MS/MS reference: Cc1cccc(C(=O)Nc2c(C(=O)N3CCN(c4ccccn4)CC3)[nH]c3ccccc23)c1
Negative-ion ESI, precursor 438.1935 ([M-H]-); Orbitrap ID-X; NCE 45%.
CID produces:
41.998 : 0.12 = CNO-; 93.045 : 0.17 = C5H5N2-; 130.065 : 0.08 = C9H8N-; 157.039 : 0.04; 162.103 : 0.11 = C9H12N3-; 247.087 : 0.16 = C16H11N2O-; 249.102 : 0.26 = C16H13N2O-; 259.086 : 0.04 = C17H11N2O-; 275.081 : 1.00 = C17H11N2O2-; 275.118 : 0.61; 300.113 : 0.10 = C19H14N3O-; 318.123 : 0.03 = C19H16N3O2-; 326.129 : 0.12 = C21H16N3O-; 438.193 : 0.03
